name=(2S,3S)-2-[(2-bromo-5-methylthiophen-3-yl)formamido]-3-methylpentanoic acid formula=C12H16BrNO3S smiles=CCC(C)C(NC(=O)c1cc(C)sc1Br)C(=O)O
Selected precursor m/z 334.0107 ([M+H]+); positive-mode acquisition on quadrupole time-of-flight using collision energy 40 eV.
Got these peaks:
202.917 100
174.922 13
96.004 8
130.950 2
